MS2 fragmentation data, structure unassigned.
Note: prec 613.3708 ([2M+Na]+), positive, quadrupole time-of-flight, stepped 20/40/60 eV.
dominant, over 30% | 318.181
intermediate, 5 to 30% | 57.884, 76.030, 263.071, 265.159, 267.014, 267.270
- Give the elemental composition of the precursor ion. C30H50N6NaO6+
- MolecularFormula: C15H25N3O3
- Number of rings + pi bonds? 5
- Connectivity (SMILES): COCC1CC(OC)CN1C(=O)CCc1c(C)n[nH]c1C
